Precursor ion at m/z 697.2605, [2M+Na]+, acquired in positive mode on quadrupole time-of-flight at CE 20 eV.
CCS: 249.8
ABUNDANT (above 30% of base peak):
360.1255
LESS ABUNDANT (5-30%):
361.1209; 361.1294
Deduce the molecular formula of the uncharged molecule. C15H17F2N5O2
